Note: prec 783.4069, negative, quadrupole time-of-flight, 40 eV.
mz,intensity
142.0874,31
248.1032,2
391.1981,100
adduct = [2M-H]-
formula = C19H28N4O5
fragments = 391.1981 C19H27N4O5-; 142.0874 C7H12NO2-
smiles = C1(NC(=O)CCc2c(C)nc(N3CCOCC3)[nH]c2=O)(C(=O)O)CCCCC1
